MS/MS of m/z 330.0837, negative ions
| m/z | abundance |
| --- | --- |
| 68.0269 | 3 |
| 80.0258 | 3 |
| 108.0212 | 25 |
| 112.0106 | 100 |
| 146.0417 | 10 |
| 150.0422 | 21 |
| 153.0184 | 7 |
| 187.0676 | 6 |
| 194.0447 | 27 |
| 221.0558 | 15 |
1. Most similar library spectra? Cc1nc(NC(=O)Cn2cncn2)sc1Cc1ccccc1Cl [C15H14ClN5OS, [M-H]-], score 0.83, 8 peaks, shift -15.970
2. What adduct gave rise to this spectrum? [M-H]-
3. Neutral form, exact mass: 331.0903
4. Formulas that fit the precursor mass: C11H17ClF3N3O3 (-0.2 ppm), C9H13F4N5O4 (+1.8 ppm), C15H14FN5OS (+2.0 ppm), C17H15ClFN3O (+6.7 ppm), C19H16ClF2N (-8.9 ppm); 63 CHNOPSFCl formulas within 10 ppm
5. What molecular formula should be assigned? C15H14FN5OS
6. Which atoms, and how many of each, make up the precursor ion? C15H13FN5OS-
7. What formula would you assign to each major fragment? 221.0558 C11H10FN2S-; 194.0447 C10H9FNS-; 112.0106 C4H4N2S-; 108.0212 C4H2N3O-; 68.0269 C2H2N3-
8. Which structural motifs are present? amide, benzene ring, thiazole, aryl fluoride
9. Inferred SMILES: Cc1nc(NC(=O)Cn2cncn2)sc1Cc1cccc(F)c1
10. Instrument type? Bruker timsTOF Pro 2
11. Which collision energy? 40 eV
12. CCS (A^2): 181.1
